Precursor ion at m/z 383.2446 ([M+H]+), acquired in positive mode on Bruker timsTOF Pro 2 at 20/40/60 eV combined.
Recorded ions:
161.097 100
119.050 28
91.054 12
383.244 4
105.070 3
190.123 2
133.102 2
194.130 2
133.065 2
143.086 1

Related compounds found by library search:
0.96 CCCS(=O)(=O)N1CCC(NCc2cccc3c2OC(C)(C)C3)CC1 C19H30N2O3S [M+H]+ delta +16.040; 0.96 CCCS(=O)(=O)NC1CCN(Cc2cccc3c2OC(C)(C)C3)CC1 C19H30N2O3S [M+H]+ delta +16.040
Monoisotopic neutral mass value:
382.2369
Which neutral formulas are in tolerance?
C19H39FO2S2 (-0.6 ppm), C22H30N4O2 (+1.2 ppm), C22H38OS2 (+2.4 ppm), C19H40ClO3P (-7.9 ppm); 42 CHNOPSFCl formulas within 10 ppm
Determine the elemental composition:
C22H30N4O2
Precursor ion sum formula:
C22H31N4O2+
Which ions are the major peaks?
161.097 C11H13O+, 119.050 C8H7O+, 91.054 C7H7+
Structural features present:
lactam; secondary amine; benzene ring; pyrazole
Give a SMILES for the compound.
CC1(C)Cc2cccc(CNCC3CC(=O)N(C)C3c3cnn(C)c3C)c2O1
